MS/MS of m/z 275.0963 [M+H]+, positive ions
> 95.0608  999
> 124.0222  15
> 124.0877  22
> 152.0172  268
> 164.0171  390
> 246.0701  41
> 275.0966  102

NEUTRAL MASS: 274.0888
CANDIDATE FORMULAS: C13H14N4OS (+0.7 ppm), C10H21ClFO3P (-3.9 ppm), C18H11FN2 (-5.8 ppm), C8H20FN2O3PS (-9.5 ppm); 31 CHNOPSFCl formulas within 10 ppm
FORMULA: C13H14N4OS
FRAGMENTS: 164.0171 C8H6NOS+, 152.0172 C7H6NOS+, 95.0608 C5H7N2+
GROUPS: secondary amine; furan; pyrazole; thiazole
SMILES: Cn1cc(CNCc2cnc(-c3ccco3)s2)cn1
INSTRUMENT: Bruker timsTOF Pro 2
COLLISION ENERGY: 20 eV
CCS: 160.0
